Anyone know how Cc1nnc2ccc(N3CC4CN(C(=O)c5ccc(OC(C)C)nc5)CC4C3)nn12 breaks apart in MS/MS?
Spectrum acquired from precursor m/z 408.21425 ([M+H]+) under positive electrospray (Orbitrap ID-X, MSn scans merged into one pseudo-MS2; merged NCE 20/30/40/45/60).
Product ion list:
42.03382	5	C2H4N+
44.04943	7	C2H6N+
54.03377	6	C3H4N+
66.03373	11	C4H4N+
67.02895	3
68.04936	4	C4H6N+
80.04935	3	C5H6N+
82.06499	14	C5H8N+
89.03844	4
94.02859	8	C5H4NO+
122.02342	83	C6H4NO2+
135.06637	26	C6H7N4+
145.02822	3	C9H5O2+
245.15083	100	C12H17N6+
366.16675	67	C18H20N7O2+
408.21294	24	C21H26N7O2+
